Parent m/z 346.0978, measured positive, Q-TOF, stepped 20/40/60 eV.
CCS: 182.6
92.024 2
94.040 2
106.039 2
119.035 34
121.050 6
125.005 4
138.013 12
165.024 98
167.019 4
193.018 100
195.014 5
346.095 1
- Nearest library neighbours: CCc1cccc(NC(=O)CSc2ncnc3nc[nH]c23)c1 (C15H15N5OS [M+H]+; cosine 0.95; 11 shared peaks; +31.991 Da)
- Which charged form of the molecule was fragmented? [M+H]+
- Which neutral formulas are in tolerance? C10H19NO12 (-0.6 ppm), C10H18F2N3O6P (+1.1 ppm), C15H15N5O3S (+2.8 ppm); 87 CHNOPSFCl formulas within 10 ppm
- What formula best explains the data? C15H15N5O3S
- Sum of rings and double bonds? 11
- Structural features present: amide, methoxy, thioether, benzene ring, imidazole, pyrimidine
- Can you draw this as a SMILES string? COc1ccc(NC(=O)CSc2ncnc3[nH]cnc23)cc1OC
